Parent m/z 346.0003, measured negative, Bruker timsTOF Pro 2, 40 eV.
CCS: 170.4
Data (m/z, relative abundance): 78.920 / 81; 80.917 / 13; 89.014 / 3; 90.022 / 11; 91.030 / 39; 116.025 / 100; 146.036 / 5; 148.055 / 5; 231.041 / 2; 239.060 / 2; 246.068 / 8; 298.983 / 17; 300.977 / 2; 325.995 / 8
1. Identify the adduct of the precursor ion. [M-H]-
2. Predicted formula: C15H11BrFN3O
3. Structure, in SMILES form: N#Cc1ccc(C(=O)N2CCc3c(Br)ccc(F)c3C2)[nH]1
